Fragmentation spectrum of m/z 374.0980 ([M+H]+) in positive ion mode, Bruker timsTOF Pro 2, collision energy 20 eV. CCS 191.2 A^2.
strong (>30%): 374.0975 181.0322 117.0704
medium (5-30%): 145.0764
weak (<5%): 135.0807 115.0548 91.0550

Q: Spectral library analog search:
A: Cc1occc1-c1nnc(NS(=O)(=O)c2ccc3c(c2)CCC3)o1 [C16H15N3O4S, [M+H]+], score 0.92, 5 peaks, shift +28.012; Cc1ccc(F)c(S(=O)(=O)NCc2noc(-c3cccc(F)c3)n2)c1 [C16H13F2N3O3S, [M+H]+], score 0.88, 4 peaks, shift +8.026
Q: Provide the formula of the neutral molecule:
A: C18H16FN3O3S
Q: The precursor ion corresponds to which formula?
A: C18H17FN3O3S+
Q: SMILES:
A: c1cc(F)cc(-c2nnc(NS(=O)(=O)c3ccc4c(c3)CCC4)o2)c1C
